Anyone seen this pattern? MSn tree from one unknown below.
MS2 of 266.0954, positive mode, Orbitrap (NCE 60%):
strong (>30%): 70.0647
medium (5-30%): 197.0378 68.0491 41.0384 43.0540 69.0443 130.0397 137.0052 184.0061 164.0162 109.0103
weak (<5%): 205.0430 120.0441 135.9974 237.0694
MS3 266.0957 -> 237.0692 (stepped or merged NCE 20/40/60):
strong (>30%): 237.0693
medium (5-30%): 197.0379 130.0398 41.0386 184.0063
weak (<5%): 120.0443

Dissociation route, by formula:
C12H16N3O2S+ -(CH3N)-> C11H13N2O2S+
Ion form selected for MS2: [M+H]+. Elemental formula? C12H15N3O2S. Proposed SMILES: CN(C1=NS(=O)(=O)c2ccccc21)C1CCNC1.
